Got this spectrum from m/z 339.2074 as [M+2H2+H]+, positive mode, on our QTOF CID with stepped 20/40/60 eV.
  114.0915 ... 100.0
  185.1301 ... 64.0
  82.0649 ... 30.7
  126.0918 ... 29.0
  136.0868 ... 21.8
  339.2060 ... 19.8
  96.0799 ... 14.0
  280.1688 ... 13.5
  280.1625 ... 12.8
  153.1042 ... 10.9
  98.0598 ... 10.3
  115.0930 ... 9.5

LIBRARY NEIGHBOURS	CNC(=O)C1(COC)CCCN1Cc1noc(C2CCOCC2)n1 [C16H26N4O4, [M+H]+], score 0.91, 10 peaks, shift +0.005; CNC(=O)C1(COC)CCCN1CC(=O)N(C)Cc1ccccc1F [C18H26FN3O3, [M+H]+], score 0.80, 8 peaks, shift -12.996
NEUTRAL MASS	334.1693
CANDIDATE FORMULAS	C16H25F3N2S (-0.7 ppm), C15H28Cl2N4 (-0.8 ppm), C18H23FN2O3 (-1.3 ppm), C14H19FN8O (+6.7 ppm), C14H27FN4S2 (+8.1 ppm); 39 CHNOPSFCl formulas within 10 ppm
FORMULA	C18H23FN2O3
RDBE	8
SMILES	CN(CCc1ccc(F)cc1)C(=O)C1CCC(C(=O)O)N1C1CC1
